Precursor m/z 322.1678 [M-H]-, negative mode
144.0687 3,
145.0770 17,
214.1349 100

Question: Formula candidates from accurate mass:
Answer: C10H23ClFN9 (+0.6 ppm), C18H21N5O (+1.4 ppm), C15H27F2NO2S (+6.3 ppm), C15H25N5OS (-9.0 ppm), C15H31ClNO2P (-9.3 ppm); 23 CHNOPSFCl formulas within 10 ppm
Question: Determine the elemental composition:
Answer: C18H21N5O
Question: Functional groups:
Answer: amide, benzene ring, piperidine, imidazole, pyrazole
Question: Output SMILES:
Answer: Cc1ccc2[nH]c(C3CCCN(C(=O)c4cn[nH]c4C)C3)nc2c1
Question: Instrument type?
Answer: Bruker timsTOF Pro 2
Question: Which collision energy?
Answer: 40 eV
Question: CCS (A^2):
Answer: 181.8
